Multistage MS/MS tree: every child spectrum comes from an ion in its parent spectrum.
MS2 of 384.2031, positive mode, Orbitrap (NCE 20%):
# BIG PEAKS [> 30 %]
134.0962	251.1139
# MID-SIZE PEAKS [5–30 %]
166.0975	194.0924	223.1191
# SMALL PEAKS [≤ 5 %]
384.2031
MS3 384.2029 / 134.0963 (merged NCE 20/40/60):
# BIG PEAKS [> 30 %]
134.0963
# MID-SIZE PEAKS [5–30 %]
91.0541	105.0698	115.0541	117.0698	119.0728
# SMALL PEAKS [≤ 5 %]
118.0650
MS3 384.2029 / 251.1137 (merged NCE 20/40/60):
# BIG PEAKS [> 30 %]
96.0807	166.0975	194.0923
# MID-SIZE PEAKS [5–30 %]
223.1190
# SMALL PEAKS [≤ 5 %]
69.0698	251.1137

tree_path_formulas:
C20H26N5O3+, minus C11H14N4O3 gives C9H12N+
C20H26N5O3+, minus C9H11N gives C11H15N4O3+
Adduct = [M+H]+
Formula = C20H25N5O3
Smiles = O=C(Cn1nc2n(c1=O)CCCCC2)NCC(=O)N1CCc2ccccc2C1
